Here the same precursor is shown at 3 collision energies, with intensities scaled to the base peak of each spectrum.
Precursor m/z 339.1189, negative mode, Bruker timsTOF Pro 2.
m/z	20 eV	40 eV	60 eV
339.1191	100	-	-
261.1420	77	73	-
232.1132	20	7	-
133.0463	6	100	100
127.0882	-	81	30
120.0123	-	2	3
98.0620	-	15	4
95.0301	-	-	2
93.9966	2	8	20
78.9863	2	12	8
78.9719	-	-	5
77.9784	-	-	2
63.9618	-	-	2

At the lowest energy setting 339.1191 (C16H20FN2O3S-) is the base peak; at the highest, 133.0463 (C9H6F-) is.
Note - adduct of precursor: [M-H]-. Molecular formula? C16H21FN2O3S. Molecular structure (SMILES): C1Cc2cc(F)ccc2C1NC(=O)C1CCCN(S(C)(=O)=O)C1. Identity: N-(5-fluoro-2,3-dihydro-1H-inden-1-yl)-1-methanesulfonylpiperidine-3-carboxamide.
